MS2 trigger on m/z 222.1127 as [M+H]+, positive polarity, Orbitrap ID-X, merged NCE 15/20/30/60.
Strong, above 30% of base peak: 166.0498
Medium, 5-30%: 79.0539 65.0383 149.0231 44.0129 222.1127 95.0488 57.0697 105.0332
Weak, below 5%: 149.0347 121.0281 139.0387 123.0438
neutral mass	221.1052
precursor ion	C12H16NO3+
fragments	166.0498 C8H8NO3+, 149.0231 C8H5O3+, 79.0539 C6H7+
neutral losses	C4H8 (butene) to 166.0498
diagnostic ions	105.0332 = benzoyl, 57.0697 = butyl cation
formula	C12H15NO3
rdbe	6
groups	carboxylic acid, amide, benzene ring
smiles	CC(C)(C)NC(=O)c1ccc(C(=O)O)cc1
